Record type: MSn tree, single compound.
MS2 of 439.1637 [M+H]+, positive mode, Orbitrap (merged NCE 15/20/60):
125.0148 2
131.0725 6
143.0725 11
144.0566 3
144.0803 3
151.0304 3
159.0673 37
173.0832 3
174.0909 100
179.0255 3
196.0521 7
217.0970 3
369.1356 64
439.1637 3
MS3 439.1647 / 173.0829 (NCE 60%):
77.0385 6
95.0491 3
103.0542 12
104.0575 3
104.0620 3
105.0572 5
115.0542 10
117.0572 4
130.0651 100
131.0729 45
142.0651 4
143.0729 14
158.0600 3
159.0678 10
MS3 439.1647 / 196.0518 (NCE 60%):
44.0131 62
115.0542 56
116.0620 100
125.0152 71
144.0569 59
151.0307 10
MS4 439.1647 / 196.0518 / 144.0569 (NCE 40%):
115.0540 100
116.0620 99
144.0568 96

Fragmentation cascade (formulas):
C22H24ClN6O2+, minus C13H15ClN2O2 gives C9H9N4+
C22H24ClN6O2+, minus C12H13N5O gives C10H11ClNO+
Formula: C22H23ClN6O2
Smiles: COc1ccc2[nH]cc(CCNC(=O)CC(Cn3cnnn3)c3ccc(Cl)cc3)c2c1
